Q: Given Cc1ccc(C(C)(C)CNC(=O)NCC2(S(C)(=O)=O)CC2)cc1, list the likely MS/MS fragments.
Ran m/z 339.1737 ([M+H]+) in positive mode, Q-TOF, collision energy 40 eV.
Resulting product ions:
71.050   10,
81.001   23,
105.071   19,
133.033   76,
147.118   3,
150.059   100,
190.124   5
Collision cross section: 175.8
